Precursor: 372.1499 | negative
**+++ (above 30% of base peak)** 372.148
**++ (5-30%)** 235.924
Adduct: [M+Cl]-
Formula: C17H24FN3O3
Instrument: Orbitrap ID-X
Collision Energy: NCE 15%
